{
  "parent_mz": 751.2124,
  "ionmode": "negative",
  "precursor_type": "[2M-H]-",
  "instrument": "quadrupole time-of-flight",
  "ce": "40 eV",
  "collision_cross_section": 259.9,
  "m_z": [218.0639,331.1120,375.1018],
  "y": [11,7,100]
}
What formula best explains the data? C18H20N2O5S
Can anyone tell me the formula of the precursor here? C36H39N4O10S2-
Best-matching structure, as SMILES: CCOc1ccc(-c2nc(C)c(C(=O)N3CCOC(C(=O)O)C3)s2)cc1
